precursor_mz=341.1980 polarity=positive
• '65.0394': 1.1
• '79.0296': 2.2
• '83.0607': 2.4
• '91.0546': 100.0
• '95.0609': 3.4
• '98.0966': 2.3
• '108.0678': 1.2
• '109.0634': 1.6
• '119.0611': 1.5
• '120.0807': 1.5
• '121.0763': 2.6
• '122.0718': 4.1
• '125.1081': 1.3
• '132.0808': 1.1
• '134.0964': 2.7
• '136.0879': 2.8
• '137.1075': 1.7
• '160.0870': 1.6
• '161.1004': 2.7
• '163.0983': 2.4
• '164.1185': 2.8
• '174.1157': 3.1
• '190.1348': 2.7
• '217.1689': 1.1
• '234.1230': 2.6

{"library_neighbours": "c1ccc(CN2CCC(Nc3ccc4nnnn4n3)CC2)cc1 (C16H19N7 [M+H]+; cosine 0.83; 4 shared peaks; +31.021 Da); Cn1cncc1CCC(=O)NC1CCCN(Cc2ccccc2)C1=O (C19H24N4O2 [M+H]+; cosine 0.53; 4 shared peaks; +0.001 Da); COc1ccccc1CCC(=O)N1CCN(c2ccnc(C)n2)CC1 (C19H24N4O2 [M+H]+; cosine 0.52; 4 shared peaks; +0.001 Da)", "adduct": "[M+H]+", "formula": "C19H24N4O2", "fragments": "174.1157 C11H14N2+, 122.0718 C6H8N3+, 91.0546 C7H7+", "diagnostic_ions": "91.0546 = benzyl/tropylium", "groups": "carboxylic acid; tertiary amine; benzene ring; piperazine", "smiles": "c1ccc(CN2CCN(c3ccc(C(=O)O)nn3)CC2CCC)cc1", "instrument": "Bruker timsTOF Pro 2", "collision_energy": "40 eV", "ccs": "184.3"}
